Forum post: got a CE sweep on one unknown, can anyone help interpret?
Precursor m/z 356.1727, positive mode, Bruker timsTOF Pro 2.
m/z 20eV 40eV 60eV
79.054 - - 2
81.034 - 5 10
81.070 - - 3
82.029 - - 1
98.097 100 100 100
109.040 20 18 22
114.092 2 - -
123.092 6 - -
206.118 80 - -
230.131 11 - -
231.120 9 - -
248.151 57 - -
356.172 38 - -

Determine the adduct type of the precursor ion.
[M+H]+
Which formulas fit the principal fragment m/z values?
248.151 C12H18N5O+; 206.118 C12H16NO2+; 109.040 C5H5N2O+; 98.097 C6H12N+; 81.034 C5H5O+
Molecular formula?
C18H21N5O3
Can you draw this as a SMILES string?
Cn1cc(-c2nc(C3CCCCCN3C(=O)Cc3ccoc3)no2)cn1
